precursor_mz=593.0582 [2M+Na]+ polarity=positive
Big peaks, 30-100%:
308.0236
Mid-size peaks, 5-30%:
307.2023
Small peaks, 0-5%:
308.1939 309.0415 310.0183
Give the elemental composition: C11H12ClN3O2S. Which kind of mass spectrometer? Bruker timsTOF Pro 2. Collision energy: 20 eV. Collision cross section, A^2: 224.5.
